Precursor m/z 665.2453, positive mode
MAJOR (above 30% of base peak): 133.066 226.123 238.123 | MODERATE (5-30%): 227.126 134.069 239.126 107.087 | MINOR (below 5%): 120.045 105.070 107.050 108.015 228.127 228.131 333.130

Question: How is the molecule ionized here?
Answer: [2M+H]+
Question: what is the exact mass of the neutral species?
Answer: 332.1195
Question: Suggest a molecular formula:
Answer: C17H20N2O3S
Question: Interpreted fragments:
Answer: 238.123 C16H16NO+, 226.123 C15H16NO+, 133.066 C9H9O+, 120.045 C7H6NO+, 107.087 C8H11+
Question: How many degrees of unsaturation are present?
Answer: 9
Question: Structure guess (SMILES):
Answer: CS(=O)(=O)NCc1ccc(NC(=O)c2cc(C)cc(C)c2)cc1
Question: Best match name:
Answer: N-[4-(methanesulfonamidomethyl)phenyl]-3,5-dimethylbenzamide
Question: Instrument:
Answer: Bruker timsTOF Pro 2
Question: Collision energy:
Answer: 60 eV
Question: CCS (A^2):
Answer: 247.5
